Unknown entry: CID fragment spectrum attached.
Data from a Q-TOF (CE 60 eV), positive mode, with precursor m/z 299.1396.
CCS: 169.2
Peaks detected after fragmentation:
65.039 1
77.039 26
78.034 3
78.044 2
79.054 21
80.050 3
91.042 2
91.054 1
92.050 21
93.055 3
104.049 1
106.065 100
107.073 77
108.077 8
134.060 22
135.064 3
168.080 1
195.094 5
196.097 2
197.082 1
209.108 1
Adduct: [M+H]+
Neutral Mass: 298.1317
Diagnostic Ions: 77.039 = phenyl
Formula: C17H18N2O3
Groups: ester, amide, methoxy, benzene ring, pyridine
Smiles: C(C(=O)Nc1ccc(C)c(C(=O)OC)c1)c1ccc(C)nc1
